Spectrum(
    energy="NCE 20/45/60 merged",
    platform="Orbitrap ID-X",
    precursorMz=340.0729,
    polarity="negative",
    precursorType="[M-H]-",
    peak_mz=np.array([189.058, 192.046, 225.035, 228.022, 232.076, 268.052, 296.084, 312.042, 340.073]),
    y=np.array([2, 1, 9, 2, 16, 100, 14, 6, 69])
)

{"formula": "C19H16ClNO3", "smiles": "O=C(O)c1c[nH]c2cc(Cl)c(-c3ccc(C4(O)CCC4)cc3)cc12"}
